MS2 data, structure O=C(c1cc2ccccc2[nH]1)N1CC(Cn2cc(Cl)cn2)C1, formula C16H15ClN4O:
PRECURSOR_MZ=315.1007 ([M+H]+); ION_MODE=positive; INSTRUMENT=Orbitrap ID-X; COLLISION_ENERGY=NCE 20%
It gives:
**intense (> 30 %)** 315.1009
**moderate (5–30 %)** 213.1023 / 198.0430 / 173.0477 / 172.0637 / 144.0444
